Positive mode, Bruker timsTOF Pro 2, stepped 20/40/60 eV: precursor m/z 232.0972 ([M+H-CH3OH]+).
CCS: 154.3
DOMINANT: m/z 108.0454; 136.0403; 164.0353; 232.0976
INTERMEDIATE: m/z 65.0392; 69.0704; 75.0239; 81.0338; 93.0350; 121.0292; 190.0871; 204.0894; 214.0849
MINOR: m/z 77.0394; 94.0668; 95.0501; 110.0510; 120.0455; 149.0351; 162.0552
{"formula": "C14H17NO4", "precursor_ion": "C13H14NO3+", "fragments": "164.0353 C8H6NO3+; 136.0403 C7H6NO2+; 108.0454 C6H6NO+", "smiles": "COC1(CC(=O)Nc2ccc(C(=O)O)cc2)CCC1"}
